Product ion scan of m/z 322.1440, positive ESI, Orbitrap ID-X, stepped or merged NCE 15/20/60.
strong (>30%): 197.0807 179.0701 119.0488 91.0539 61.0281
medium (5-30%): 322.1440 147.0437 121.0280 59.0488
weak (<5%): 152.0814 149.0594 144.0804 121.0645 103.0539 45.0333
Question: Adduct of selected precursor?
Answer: [M+H]+
Question: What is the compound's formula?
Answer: C20H19NO3
Question: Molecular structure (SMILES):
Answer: COCCOc1ccccc1C(=O)Nc1cccc2ccccc12
Question: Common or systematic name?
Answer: 2-(2-methoxyethoxy)-N-(1-naphthyl)benzamide
